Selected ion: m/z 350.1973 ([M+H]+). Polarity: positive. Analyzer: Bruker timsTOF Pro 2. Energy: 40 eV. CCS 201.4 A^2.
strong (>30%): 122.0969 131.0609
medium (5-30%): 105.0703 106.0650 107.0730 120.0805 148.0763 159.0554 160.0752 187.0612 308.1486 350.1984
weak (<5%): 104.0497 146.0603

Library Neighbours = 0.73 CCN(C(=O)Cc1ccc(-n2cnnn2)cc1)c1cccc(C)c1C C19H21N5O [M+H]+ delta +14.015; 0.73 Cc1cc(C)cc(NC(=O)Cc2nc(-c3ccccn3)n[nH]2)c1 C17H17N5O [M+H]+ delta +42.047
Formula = C20H23N5O
Fragments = 308.1486 C17H18N5O+; 187.0612 C9H7N4O+; 160.0752 C10H10NO+; 148.0763 C9H10NO+; 122.0969 C8H12N+; 120.0805 C8H10N+; 105.0703 C8H9+
Groups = amide, benzene ring
Smiles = Cc1ccc(C)c(N(C(=O)Cc2ccc(-n3cnnn3)cc2)C(C)C)c1
